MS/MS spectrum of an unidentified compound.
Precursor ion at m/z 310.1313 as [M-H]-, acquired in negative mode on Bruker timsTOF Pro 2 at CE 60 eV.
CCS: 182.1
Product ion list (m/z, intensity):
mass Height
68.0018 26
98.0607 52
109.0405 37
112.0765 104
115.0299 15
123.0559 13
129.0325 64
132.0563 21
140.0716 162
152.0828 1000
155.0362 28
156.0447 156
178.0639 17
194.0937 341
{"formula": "C16H17N5O2", "smiles": "C1(C)(c2nc(-c3nccc4[nH]ccc34)no2)CCN(C(C)=O)C1"}
